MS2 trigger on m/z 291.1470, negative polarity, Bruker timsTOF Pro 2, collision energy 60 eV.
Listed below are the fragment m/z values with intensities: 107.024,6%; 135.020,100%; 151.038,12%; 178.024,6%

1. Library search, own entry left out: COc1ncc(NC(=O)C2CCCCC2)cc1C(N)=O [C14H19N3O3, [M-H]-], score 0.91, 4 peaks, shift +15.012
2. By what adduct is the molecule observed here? [M-H]-
3. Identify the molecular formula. C14H20N4O3
4. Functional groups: amide, methoxy, primary amine, pyridine
5. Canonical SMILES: COc1ncc(NC(=O)C2CCCC(N)C2)cc1C(N)=O
6. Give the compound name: 5-(3-aminocyclohexaneamido)-2-methoxypyridine-3-carboxamide
